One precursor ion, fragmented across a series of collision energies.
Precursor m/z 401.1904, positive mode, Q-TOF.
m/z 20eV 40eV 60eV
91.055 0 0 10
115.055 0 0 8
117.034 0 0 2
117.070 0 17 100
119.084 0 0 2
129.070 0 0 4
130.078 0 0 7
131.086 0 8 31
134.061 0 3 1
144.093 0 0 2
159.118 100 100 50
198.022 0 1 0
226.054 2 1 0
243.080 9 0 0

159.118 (C12H15+) rules the low-energy spectrum, and 117.070 (C9H9+) rules the high-energy one.
1. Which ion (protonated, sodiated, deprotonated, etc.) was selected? [M+H]+
2. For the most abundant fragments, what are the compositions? 159.118 C12H15+; 131.086 C10H11+; 117.070 C9H9+; 91.055 C7H7+
3. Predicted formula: C22H28N2O3S
4. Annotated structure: Cc1ccc(S(=O)(=O)N(C)C)cc1C(=O)NC(C)c1ccc2c(c1)CCCC2
